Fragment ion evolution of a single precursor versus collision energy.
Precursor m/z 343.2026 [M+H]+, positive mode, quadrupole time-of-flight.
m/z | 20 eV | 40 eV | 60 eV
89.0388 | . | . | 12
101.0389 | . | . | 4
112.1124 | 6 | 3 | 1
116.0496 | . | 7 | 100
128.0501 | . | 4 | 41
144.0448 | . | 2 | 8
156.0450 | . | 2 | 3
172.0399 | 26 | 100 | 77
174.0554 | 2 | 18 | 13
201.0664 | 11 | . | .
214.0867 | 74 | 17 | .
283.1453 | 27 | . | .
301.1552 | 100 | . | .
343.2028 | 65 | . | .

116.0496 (C8H6N+) becomes the base peak at high energy, while 301.1552 (C17H21N2O3+) holds that role at low energy.
Question: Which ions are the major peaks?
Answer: 301.1552 C17H21N2O3+; 283.1453 C17H19N2O2+; 214.0867 C13H12NO2+; 201.0664 C11H9N2O2+; 174.0554 C10H8NO2+; 172.0399 C10H6NO2+; 128.0501 C9H6N+; 116.0496 C8H6N+
Question: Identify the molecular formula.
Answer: C20H26N2O3
Question: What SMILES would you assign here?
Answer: CCCOc1nc2ccccc2cc1C(=O)N1CCC(O)C(C)(C)C1
